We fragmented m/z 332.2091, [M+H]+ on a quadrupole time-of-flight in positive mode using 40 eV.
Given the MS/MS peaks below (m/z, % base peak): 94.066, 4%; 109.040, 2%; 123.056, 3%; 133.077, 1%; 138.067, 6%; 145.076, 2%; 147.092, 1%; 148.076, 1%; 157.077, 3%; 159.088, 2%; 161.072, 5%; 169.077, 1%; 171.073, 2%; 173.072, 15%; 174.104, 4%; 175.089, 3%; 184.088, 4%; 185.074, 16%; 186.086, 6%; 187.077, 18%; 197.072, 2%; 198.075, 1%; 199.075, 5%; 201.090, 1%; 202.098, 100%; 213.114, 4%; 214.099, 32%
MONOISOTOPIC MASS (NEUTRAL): 331.2008
Parent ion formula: C17H26N5O2+
Assigned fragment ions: 214.099 C12H12N3O+, 184.088 C11H10N3+, 174.104 C10H12N3+, 173.072 C10H9N2O+, 161.072 C9H9N2O+, 138.067 C6H8N3O+, 123.056 C6H7N2O+, 94.066 C6H8N+
Formula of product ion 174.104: C10H12N3+
Lost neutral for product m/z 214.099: C5H14N2O
Candidate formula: C17H25N5O2
Double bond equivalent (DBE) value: 8
Key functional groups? amide, methoxy, tertiary amine, pyrrolidine, pyrazole
Structure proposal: COC1CCN(Cc2cn(C)nc2C(=O)NCCc2ccc[nH]2)C1
